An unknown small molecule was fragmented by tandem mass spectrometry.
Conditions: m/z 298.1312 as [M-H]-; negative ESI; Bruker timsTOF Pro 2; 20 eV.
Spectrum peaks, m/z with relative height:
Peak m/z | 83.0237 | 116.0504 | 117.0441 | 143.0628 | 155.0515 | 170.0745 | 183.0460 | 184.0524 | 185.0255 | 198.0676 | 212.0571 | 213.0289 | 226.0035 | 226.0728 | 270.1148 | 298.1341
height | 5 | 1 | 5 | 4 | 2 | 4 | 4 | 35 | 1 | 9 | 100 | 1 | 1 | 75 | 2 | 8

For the [M-H]- case the neutral comes to 298.1312 + 1.0073 = 299.1385 Da.
The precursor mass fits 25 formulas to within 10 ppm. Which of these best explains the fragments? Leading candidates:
C7H19ClFN9O -0.1 ppm, 96%
C15H17N5O2 +0.8 ppm, 99%
C10H17F4N5O +5.2 ppm, 81%
C8H22FN7S2 +7.6 ppm, 80%
C13H16F3N5 +9.0 ppm, 94%
Note: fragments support C15H17N5O2 best. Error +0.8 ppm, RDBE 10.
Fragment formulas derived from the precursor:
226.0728 C11H8N5O-, loss of C4H8O
212.0571 C10H6N5O-, loss of C5H10O
Match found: C15H17N5O2 / CC(C)C(O)Cn1cnc2c(nnn2-c2ccccc2)c1=O
No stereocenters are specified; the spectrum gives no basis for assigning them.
